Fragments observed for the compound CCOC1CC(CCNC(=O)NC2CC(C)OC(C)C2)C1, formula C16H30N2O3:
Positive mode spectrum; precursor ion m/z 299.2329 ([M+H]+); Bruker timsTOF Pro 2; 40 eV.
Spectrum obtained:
(69.070,100)[C5H9+] (81.070,59)[C6H9+] (98.097,30)[C6H12N+] (79.054,27)[C6H7+] (113.096,17)[C7H13O+] (95.086,14)[C7H11+] (124.076,10)[C7H10NO+] (130.124,10)[C7H16NO+] (88.076,10)[C4H10NO+] (106.065,6)[C7H8N+] (141.102,4)[C7H13N2O+] (73.040,4)[C2H5N2O+] (67.055,4)[C5H7+] (77.039,3)[C6H5+] (70.066,2)[C4H8N+] (144.139,2)[C8H18NO+]
Ion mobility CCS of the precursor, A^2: 177.7
